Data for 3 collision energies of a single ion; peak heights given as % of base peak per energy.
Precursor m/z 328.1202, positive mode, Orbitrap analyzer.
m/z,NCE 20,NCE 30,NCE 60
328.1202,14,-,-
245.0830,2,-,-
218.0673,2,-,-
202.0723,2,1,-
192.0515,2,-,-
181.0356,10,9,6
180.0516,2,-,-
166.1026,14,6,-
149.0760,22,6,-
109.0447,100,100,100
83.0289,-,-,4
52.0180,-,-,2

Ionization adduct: [M+H]+. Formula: C16H14FN5O2. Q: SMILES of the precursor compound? O=C(c1[nH]nc2c(=O)[nH]cnc12)N(Cc1ccccc1F)C1CC1. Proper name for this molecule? N-cyclopropyl-N-[(2-fluorophenyl)methyl]-7-oxo-1H,6H,7H-pyrazolo[4,3-d]pyrimidine-3-carboxamide.
